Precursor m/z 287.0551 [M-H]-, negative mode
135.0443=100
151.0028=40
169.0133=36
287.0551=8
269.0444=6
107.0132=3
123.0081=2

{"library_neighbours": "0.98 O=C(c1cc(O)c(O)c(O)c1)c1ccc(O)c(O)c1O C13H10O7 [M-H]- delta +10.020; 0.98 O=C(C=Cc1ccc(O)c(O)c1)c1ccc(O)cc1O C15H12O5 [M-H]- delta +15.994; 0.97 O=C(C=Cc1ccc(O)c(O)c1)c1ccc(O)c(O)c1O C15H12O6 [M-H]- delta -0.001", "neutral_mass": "288.0634", "candidate_formulas": "C9H13N4O5P (+0.1 ppm), C12H4N10 (+1.2 ppm), C9H5FN10O (-2.8 ppm), C15H12O6 (-3.5 ppm), C11H8F4N4O (-3.6 ppm); 25 CHNOPSFCl formulas within 5 ppm", "formula": "C15H12O6", "class": "Phenylpropanoids and polyketides > Flavonoids", "np_class": "Shikimates and Phenylpropanoids; Flavonoids", "smiles": "O=C1CC(c2ccc(O)c(O)c2)Oc2c1ccc(O)c2O", "name": "Isookanin", "instrument": "Orbitrap ID-X", "collision_energy": "NCE 30"}
